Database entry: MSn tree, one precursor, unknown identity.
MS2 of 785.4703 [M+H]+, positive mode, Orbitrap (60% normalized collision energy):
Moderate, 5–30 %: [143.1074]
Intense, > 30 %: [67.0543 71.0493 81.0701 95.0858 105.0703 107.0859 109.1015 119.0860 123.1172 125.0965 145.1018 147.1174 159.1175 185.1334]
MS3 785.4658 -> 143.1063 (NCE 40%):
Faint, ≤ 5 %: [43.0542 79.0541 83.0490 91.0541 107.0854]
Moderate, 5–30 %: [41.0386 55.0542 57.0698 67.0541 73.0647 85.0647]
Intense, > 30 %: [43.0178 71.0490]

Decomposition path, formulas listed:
C41H69O14+ -(C33H54O12)-> C8H15O2+
FORMULA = C41H68O14
CLASS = Steroids and steroid derivatives
SMILES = CC(C)(OC1OC(CO)C(O)C(O)C1O)C1CCC(C)(C2C(O)CC3(C)C4CC(O)C5C(C)(C)C(OC6OCC(O)C(O)C6O)CCC56CC46CCC23C)O1
NAME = Isoastragaloside IV
MAIN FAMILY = Fabaceae
